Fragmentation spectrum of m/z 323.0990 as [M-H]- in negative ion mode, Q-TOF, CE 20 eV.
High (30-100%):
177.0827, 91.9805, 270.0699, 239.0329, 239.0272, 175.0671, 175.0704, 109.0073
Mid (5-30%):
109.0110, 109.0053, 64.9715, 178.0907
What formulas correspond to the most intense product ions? 177.0827 C10H10FN2-, 109.0073 CH5N2O2S-, 91.9805 CH2NO2S-, 64.9715 HO2S-
Ion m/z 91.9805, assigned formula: CH2NO2S-
Assigned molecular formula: C14H17FN4O2S
Inferred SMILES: CN(CCC#N)S(=O)(=O)NCCc1c[nH]c2cc(F)ccc12
